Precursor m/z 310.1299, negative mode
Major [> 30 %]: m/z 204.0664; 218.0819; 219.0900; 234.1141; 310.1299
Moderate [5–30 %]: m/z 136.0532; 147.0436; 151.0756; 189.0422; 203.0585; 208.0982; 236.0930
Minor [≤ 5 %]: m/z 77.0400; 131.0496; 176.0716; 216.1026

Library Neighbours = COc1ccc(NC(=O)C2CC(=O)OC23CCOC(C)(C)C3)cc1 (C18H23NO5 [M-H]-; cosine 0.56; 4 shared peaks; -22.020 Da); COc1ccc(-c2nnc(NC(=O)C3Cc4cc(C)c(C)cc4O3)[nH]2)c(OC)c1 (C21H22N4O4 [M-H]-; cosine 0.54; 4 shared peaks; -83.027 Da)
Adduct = [M-H]-
Formula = C15H21NO6
Smiles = COCCN(CC(=O)O)C(=O)c1cc(OC)c(C)c(OC)c1
Instrument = Bruker timsTOF Pro 2
Collision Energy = 20/40/60 eV combined
Ccs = 178.2
